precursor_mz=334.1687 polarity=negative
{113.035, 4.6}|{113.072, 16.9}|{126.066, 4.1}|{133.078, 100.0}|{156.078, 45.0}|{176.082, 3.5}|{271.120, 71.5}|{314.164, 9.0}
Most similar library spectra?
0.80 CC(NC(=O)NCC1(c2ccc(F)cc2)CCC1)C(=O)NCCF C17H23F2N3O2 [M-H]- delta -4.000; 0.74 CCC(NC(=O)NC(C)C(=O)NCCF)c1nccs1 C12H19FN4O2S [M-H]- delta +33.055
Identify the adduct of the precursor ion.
[M-H]-
Candidate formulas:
C16H22FN5O2 (+0.7 ppm), C13H23F2N5O3 (-2.7 ppm), C11H23ClFN9 (+3.2 ppm), C14H27FN3O3P (-4.3 ppm); 25 CHNOPSFCl formulas within 10 ppm
What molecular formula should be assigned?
C16H22FN5O2
Which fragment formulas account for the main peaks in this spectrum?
314.164 C16H20N5O2-; 271.120 C14H15N4O2-; 156.078 C6H10N3O2-; 133.078 C5H10FN2O-; 126.066 C5H8N3O-; 113.072 C5H9N2O-; 113.035 C4H5N2O2-
Any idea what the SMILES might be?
CC(NC(=O)NCCc1nn(C)c2ccccc12)C(=O)NCCF
Which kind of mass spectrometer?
Bruker timsTOF Pro 2
Which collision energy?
20 eV
Collision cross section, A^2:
181.6
